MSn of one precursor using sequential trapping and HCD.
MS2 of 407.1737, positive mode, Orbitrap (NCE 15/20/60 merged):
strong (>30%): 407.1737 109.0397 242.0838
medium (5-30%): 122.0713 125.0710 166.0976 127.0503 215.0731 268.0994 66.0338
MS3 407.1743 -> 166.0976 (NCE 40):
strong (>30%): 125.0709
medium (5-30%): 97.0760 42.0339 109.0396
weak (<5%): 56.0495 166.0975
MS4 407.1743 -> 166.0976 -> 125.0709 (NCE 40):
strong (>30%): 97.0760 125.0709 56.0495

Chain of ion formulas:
C20H20FN8O+ -(C12H8FN5)-> C8H12N3O+ -(C2H3N)-> C6H9N2O+
Precursor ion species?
[M+H]+
Neutral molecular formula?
C20H19FN8O
Top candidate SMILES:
CN(C(=O)c1ccn(C)n1)C1CN(c2ccc3nnc(-c4cccc(F)c4)n3n2)C1
